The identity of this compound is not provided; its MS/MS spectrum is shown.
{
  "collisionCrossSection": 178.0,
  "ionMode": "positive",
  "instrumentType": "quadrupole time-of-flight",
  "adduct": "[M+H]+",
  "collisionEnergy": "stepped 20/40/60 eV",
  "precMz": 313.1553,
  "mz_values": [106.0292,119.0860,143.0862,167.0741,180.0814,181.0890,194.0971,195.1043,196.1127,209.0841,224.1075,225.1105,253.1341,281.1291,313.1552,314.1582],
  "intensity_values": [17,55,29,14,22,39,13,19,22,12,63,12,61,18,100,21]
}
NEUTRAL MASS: 312.1474
PRECURSOR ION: C18H21N2O3+
FORMULA: C18H20N2O3
SMILES: COC(=O)c1cc(C(=O)NCC(C)c2cccc(C)c2)ccn1
NAME: methyl 4-{[2-(3-methylphenyl)propyl]carbamoyl}pyridine-2-carboxylate
